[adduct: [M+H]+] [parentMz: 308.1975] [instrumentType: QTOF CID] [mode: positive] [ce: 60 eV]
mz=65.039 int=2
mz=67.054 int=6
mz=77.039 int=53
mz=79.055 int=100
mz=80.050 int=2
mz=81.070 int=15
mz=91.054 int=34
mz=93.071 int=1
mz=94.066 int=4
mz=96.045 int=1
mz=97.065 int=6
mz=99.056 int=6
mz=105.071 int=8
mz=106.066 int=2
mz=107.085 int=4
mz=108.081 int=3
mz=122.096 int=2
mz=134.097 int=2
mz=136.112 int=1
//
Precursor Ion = C16H26N3O3+
Fragments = 91.054 C7H7+, 79.055 C6H7+, 77.039 C6H5+
Formula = C16H25N3O3
Smiles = CCOC1CC(NCC(=O)Nc2cc(C)on2)C12CCCC2
